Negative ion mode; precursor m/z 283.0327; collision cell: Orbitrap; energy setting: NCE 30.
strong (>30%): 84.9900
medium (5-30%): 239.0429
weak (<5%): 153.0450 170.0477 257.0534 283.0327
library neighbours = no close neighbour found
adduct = [M-H]-
formula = C12H7F3N2O3
precursor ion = C12H6F3N2O3-
fragments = 239.0429 C11H6F3N2O-; 84.9900 CF3O-
smiles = O=C(O)c1cncc(-c2ccc(OC(F)(F)F)cc2)n1
